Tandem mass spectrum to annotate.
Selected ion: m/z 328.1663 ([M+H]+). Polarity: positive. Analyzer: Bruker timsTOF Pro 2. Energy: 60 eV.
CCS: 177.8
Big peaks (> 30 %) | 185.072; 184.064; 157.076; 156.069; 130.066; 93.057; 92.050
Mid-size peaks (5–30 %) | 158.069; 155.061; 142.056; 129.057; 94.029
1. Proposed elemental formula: C18H21N3O3
2. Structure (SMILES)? O=C(NC1CCCCC1O)c1ncccc1OCc1ccncc1
3. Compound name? N-[(1R,2R)-2-hydroxycyclohexyl]-3-[(pyridin-4-yl)methoxy]pyridine-2-carboxamide
